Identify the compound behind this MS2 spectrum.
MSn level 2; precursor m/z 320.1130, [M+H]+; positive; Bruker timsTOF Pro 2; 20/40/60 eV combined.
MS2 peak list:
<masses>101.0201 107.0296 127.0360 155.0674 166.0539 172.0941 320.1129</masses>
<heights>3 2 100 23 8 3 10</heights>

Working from [M+H]+: M = 320.1130 - 1.0073 = 319.1057 Da.
formula_candidates=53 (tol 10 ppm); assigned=C14H19F2NO3S; error=+1.1 ppm; rdbe=5
My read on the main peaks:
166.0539 C5H12NO3S+, loss of C9H8F2
155.0674 C9H9F2+, loss of C5H11NO3S
127.0360 C7H5F2+, loss of C7H15NO3S
The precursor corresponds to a C14H19F2NO3S species with structure CCCS(=O)(=O)CC(=O)NCC(C)c1ccc(F)c(F)c1.
